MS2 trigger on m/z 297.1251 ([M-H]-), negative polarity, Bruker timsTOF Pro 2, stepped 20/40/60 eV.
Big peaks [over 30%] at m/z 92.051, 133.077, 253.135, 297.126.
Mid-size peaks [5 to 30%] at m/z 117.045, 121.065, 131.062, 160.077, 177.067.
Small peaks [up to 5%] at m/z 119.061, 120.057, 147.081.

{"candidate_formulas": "C11H24Cl2N4O (-1.1 ppm), C8H20FN6O3P (+1.8 ppm), C17H18N2O3 (+2.1 ppm); 32 CHNOPSFCl formulas within 10 ppm", "formula": "C17H18N2O3", "smiles": "Cc1ccc2c(c1)CN(Cc1ncccc1C(=O)O)CCO2"}
